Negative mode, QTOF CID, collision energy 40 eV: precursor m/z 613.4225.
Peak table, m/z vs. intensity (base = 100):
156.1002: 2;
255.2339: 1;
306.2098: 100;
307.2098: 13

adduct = [2M-H]-
neutral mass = 307.2147
formula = C18H29NO3
fragments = 306.2098 C18H28NO3-
smiles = C(=O)(O)CCC1CCCN(C(=O)C2C(C=C(C)C)C2(C)C)C1
